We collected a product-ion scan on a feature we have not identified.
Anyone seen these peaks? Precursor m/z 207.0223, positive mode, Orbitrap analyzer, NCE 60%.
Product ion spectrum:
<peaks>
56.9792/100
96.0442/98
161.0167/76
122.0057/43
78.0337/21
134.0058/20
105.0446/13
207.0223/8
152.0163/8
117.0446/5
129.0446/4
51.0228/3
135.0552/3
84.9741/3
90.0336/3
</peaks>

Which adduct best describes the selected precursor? [M+H]+
Deduce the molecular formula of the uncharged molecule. C9H6N2O2S
Propose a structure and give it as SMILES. O=C(O)c1csc(-c2ccccn2)n1
